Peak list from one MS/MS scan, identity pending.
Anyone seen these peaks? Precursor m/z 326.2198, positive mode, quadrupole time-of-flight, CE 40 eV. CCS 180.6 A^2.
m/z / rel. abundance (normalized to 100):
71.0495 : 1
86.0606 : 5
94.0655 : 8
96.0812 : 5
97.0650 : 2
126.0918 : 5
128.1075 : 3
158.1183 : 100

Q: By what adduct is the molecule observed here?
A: [M+H]+
Q: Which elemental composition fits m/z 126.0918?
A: C7H12NO+
Q: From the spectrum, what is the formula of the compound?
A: C15H27N5O3
Q: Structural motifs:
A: methoxy; tertiary amine; pyrrolidine
Q: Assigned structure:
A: C(OC)C1CC(OC)CN1Cc1nnnn1CC1CCOCC1
